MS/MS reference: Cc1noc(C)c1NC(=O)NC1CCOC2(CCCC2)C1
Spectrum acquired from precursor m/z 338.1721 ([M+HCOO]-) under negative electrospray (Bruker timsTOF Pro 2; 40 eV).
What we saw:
Intense [> 30 %] | 70.0302 [C3H4NO-] 111.0557 [C5H7N2O-] 236.1158 251.1423 [C13H19N2O3-] 277.1438
Moderate [5–30 %] | 223.1427 251.1339 251.1525
Collision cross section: 185.3
